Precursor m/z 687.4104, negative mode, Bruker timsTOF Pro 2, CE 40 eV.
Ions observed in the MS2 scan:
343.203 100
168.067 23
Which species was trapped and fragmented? [2M-H]-. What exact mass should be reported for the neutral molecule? 344.2100. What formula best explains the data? C20H28N2O3. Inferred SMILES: CCc1ccc(C2CCN(C(=O)NC3CCC(C(=O)O)CC3)C2)cc1.
